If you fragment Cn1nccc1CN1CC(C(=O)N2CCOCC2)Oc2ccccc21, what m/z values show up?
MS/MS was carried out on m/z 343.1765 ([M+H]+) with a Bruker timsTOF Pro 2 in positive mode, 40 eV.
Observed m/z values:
Major [>30%]:
95.0611
Moderate [5-30%]:
146.0608	162.0555	228.1140
Minor [<5%]:
88.0767	133.0529	148.0764	161.0478	174.0556
